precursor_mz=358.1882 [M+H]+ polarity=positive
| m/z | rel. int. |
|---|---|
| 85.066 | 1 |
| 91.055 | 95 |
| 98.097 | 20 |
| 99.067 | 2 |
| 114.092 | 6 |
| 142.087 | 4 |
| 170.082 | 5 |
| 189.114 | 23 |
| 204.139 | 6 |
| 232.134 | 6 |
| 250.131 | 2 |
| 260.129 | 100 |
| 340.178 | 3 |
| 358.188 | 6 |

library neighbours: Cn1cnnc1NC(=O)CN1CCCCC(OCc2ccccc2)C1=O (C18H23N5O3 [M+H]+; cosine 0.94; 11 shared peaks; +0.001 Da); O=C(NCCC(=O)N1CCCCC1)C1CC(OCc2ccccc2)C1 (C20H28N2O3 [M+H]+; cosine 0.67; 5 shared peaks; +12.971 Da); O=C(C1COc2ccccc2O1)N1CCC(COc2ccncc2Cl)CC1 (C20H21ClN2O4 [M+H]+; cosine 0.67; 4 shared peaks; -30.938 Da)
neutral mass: 357.1801
formula: C18H23N5O3
smiles: Cn1ncnc1NC(=O)CN1CCCCC(OCc2ccccc2)C1=O
instrument: Bruker timsTOF Pro 2
collision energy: 20/40/60 eV combined
ccs: 177.1
